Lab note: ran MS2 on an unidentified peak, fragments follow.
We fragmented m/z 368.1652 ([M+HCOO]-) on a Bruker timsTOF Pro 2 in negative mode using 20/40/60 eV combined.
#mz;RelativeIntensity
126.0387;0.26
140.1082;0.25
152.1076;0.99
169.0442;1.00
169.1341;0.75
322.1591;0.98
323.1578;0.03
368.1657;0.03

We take [M+HCOO]-, so the intact neutral weighs 368.1652 - 44.9982 = 323.1670 Da.
Candidates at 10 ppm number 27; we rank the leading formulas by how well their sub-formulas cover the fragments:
C16H25N3O2S +0.8 ppm, 100%
C9H25N9S2 -1.4 ppm, 100%
C13H26FN3O3S -2.8 ppm, 100%
C11H26ClN7S +3.4 ppm, 100%
C9H22FN9OS +5.5 ppm, 100%
Coverage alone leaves C16H25N3O2S and C9H25N9S2 tied. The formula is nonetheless C16H25N3O2S (+0.8 ppm, RDBE 6).
Key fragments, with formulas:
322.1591 C16H24N3O2S-, loss of formic acid from the adduct (CH2O2)
169.1341 C9H17N2O-, loss of C8H9NO3S
169.0442 C7H9N2OS-, loss of C10H17NO3
152.1076 C9H14NO-, loss of C8H12N2O3S
140.1082 C8H14NO-, loss of C9H12N2O3S
126.0387 C6H8NS-, loss of C11H18N2O4
Substructures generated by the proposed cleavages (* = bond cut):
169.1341 *NCCC(=O)NC1CCCCC1
169.0442 *NC(=O)NCc1ccc(C)s1
152.1076 *CCC(=O)NC1CCCCC1
140.1082 *CC(=O)NC1CCCCC1
Hence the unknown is Cc1ccc(CNC(=O)NCCC(=O)NC2CCCCC2)s1, corresponding to C16H25N3O2S.
